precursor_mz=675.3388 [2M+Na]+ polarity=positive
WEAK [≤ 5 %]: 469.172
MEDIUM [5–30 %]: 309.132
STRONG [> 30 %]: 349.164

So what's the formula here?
C18H22N4O2
Annotation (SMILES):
C=C(C)CN(CC)C(=O)C(=O)Nc1ccccc1-n1nccc1C
Proposed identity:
N-ethyl-N'-[2-(5-methyl-1H-pyrazol-1-yl)phenyl]-N-(2-methylprop-2-en-1-yl)ethanediamide
Instrument:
Bruker timsTOF Pro 2
Collision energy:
20 eV
CCS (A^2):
244.1
